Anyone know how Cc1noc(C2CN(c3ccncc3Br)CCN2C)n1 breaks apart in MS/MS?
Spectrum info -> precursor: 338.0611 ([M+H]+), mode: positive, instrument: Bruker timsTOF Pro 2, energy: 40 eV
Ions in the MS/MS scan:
{"Mz": [82.0660, 133.0767, 146.0719, 157.9607, 170.9688, 172.9711, 174.1030, 175.1104, 184.9715, 198.9875, 210.9871, 254.0295], "relInt": [32, 9, 10, 11, 14, 45, 21, 9, 67, 16, 19, 100], "ann": ["C5H8N+", "C8H9N2+", "C8H8N3+", "C5H5BrN+", "", "C5H6BrN2+", "C10H12N3+", "", "C6H6BrN2+", "C7H8BrN2+", "C8H8BrN2+", "C10H13BrN3+"]}
CCS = 164.4
